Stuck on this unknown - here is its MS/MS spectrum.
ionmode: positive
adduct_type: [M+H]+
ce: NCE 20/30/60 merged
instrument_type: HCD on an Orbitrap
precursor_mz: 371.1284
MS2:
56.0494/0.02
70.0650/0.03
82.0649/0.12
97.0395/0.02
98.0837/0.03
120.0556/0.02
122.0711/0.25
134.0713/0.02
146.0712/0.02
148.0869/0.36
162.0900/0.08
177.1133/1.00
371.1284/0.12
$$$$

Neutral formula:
C17H18N6O2S
Translate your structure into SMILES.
c1cncc(N2CCN(CC(=O)Nc3nc(-c4ccco4)cs3)CC2)n1
